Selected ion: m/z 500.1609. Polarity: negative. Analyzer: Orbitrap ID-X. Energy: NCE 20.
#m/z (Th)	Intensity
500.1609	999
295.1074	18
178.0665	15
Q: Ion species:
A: [M-H]-
Q: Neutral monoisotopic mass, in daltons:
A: 501.1700
Q: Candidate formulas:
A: C21H29F2N5O3S2 (+0.4 ppm), C24H28FN5O2S2 (+2.7 ppm), C28H24FN3O5 (-3.6 ppm), C21H38ClFNO3PS2 (-4.3 ppm); 181 CHNOPSFCl formulas within 5 ppm
Q: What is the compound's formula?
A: C28H24FN3O5
Q: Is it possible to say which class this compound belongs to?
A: Organooxygen compounds / Ethers
Q: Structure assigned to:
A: Cabozantinib
Q: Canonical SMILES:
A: O=C(Nc1ccc(F)cc1)C1(C(=O)Nc2ccc(Oc3ccnc4cc(OC)c(OC)cc34)cc2)CC1
